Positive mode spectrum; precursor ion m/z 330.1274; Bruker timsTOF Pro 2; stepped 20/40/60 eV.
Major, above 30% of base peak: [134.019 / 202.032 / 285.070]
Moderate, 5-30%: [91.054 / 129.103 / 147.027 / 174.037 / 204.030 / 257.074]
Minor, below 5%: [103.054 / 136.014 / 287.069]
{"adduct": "[M+H]+", "neutral_losses": "C2H7N (dimethylamine or ethylamine) to 285.070", "formula": "C17H19N3O2S", "name": "N,N-dimethyl-1-[2-(4-phenyl-1,3-thiazol-2-yl)acetamido]cyclopropane-1-carboxamide", "smiles": "CN(C)C(=O)C1(NC(=O)Cc2nc(-c3ccccc3)cs2)CC1"}
